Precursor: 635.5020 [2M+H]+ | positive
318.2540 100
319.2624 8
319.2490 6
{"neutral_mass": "317.2467", "formula": "C19H31N3O", "precursor_ion": "C38H63N6O2+", "fragments": "318.2540 C19H32N3O+", "instrument": "Bruker timsTOF Pro 2", "collision_energy": "20 eV"}
